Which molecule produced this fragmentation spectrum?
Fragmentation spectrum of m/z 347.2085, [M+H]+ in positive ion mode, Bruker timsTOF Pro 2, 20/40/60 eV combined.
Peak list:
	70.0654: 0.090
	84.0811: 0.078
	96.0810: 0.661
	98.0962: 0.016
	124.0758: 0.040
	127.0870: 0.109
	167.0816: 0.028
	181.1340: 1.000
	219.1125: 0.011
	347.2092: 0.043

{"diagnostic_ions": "84.0811 = tetrahydropyridinium (piperidine type)", "formula": "C18H26N4O3", "rdbe": "8", "groups": "amide, tertiary amine, pyridine, piperidine", "smiles": "C=CCNC(=O)CN1CCC(Oc2ccc(C(=O)N(C)C)cn2)CC1", "name": "N,N-dimethyl-6-[(1-{[(prop-2-en-1-yl)carbamoyl]methyl}piperidin-4-yl)oxy]pyridine-3-carboxamide"}
